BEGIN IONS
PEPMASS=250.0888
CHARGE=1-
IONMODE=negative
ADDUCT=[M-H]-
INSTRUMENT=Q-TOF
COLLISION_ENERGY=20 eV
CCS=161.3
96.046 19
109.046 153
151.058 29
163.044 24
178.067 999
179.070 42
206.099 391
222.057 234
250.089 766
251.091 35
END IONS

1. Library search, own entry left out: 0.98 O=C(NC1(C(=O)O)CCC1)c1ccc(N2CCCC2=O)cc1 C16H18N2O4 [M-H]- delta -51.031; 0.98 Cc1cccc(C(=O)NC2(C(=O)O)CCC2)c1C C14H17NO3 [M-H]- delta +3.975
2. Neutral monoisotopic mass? 251.0958
3. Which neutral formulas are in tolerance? C13H14FNO3 (+1.2 ppm), C11H16F3NS (+2.1 ppm), C8H15ClFN5O (+4.6 ppm), C8H14F5NO2 (+6.4 ppm), C8H17N3O4S (+8.4 ppm); 16 CHNOPSFCl formulas within 10 ppm
4. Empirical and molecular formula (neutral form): C13H14FNO3
5. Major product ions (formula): 222.057 C11H9FNO3-, 206.099 C12H13FNO-, 178.067 C10H9FNO-
6. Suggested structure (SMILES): Cc1ccc(C(=O)NC2(C(=O)O)CCC2)cc1F
7. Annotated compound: 1-(3-fluoro-4-methylbenzamido)cyclobutane-1-carboxylic acid
